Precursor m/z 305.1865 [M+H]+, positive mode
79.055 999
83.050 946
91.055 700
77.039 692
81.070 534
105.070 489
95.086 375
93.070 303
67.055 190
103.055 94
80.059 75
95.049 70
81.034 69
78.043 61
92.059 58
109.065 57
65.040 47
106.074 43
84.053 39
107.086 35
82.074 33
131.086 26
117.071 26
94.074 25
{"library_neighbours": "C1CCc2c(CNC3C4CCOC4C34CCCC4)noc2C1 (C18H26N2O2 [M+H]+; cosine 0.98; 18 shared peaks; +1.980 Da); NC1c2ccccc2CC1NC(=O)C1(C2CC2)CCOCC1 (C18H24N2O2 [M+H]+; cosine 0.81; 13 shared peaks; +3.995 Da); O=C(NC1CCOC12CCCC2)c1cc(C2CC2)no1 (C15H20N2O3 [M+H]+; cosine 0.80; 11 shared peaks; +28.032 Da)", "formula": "C17H24N2O3", "precursor_ion": "C17H25N2O3+", "smiles": "C1CCC2(C1)C(NCc1noc3c1COCC3)C1CCOC12", "instrument": "Bruker timsTOF Pro 2", "collision_energy": "60 eV", "ccs": "178.0"}
